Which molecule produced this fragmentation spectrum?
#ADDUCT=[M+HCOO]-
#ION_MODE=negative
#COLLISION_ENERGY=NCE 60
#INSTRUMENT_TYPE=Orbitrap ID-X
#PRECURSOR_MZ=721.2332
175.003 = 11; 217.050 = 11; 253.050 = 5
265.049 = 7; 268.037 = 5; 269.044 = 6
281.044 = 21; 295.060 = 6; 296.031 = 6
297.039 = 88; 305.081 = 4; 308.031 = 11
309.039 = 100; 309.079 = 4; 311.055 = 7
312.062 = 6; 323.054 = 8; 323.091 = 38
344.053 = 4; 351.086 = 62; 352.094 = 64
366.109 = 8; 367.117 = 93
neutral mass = 676.2367
formula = C33H40O15
groups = phenol; alcohol; methoxy; glycoside; benzene ring; prenyl
smiles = COc1ccc(-c2oc3c(CC=C(C)C)c(OC4OC(CO)C(O)C(O)C4O)cc(O)c3c(=O)c2OC2OC(C)C(O)C(O)C2O)cc1
name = Icariin
